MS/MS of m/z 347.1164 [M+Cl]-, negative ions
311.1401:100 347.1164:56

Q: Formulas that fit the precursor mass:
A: C18H20N2O3 (-1.3 ppm), C14H24F3O2P (+1.3 ppm), C12H21N6O2P (+2.0 ppm), C18H23ClF2 (+4.4 ppm); 19 CHNOPSFCl formulas within 5 ppm
Q: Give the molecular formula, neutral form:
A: C18H20N2O3
Q: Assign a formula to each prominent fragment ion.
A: 311.1401 C18H19N2O3-
Q: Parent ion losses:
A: ClH (hydrogen chloride) to 311.1401
Q: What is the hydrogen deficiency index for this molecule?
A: 10
Q: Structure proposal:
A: COCCNC(=O)c1cccc(NC(=O)Cc2ccccc2)c1
Q: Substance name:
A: N-(2-methoxyethyl)-3-[(phenylacetyl)amino]benzamide
Q: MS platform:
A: Orbitrap ID-X
Q: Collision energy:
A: merged NCE 15/20/60
